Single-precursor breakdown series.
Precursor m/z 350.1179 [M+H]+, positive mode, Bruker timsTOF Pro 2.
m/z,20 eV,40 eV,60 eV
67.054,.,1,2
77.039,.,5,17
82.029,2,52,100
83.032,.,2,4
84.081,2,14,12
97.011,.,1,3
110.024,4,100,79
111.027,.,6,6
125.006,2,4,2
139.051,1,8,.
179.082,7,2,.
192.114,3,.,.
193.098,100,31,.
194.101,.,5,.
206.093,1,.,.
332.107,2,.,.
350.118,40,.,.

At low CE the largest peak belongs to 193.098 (C10H13N2O2+); by high CE, 82.029 (C4H4NO+) is largest.
Question: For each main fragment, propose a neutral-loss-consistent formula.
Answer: 193.098 C10H13N2O2+; 110.024 C5H4NO2+; 84.081 C5H10N+; 82.029 C4H4NO+; 77.039 C6H5+
Question: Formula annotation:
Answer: C16H19N3O4S
Question: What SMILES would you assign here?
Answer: Cc1cc(C(=O)N2CCCC(NS(=O)(=O)c3ccccc3)C2)on1
